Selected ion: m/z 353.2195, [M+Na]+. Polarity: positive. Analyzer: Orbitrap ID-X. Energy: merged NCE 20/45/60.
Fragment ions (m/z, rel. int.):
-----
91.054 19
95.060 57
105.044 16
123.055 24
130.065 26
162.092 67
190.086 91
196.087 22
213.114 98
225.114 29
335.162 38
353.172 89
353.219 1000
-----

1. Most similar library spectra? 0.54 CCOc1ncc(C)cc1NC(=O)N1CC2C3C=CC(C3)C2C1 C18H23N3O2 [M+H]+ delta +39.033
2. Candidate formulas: C10H28F2N8O2 (-0.1 ppm), C20H30N2O2 (-1.4 ppm), C13H27FN8O (+3.3 ppm), C13H30N8S (-3.4 ppm); 7 CHNOPSFCl formulas within 5 ppm
3. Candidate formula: C20H30N2O2
4. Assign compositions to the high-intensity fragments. 213.114 C14H15NO+; 190.086 C11H12NO2+; 162.092 C10H12NO+
5. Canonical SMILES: CC(C)(C)CC(=O)NCC(=O)N1CCCC1CCc1ccccc1
